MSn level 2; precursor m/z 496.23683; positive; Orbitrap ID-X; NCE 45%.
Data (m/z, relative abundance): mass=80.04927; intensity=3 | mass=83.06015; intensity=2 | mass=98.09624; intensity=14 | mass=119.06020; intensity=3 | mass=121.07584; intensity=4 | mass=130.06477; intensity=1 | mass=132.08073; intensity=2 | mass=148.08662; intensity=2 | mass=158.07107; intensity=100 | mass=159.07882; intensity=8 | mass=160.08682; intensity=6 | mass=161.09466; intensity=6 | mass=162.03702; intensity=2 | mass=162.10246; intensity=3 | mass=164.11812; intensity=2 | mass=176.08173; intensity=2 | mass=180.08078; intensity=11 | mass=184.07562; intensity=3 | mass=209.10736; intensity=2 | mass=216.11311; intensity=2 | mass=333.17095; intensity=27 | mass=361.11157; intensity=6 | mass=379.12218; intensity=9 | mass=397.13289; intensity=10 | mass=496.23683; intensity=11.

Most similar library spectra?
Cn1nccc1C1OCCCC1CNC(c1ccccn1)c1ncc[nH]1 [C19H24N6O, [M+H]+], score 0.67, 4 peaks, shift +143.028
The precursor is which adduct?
[M+H]+
Empirical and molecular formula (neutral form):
C26H33N5O3S
For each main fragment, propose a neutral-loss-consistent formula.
397.13289 C20H21N4O3S+, 379.12218 C20H19N4O2S+, 333.17095 C20H21N4O+, 161.09466 C9H11N3+, 160.08682 C9H10N3+, 159.07882 C9H9N3+, 158.07107 C9H8N3+, 98.09624 C6H12N+
What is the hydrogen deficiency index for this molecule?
13
Compound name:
3-{5-[(4-METHYLPIPERIDIN-1-YL)SULFONYL]-1H-INDOL-1-YL}-1-[4-(PYRIDIN-2-YL)PIPERAZIN-1-YL]PROPAN-1-ONE
Structural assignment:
CC1CCN(S(=O)(=O)c2ccc3c(ccn3CCC(=O)N3CCN(c4ccccn4)CC3)c2)CC1
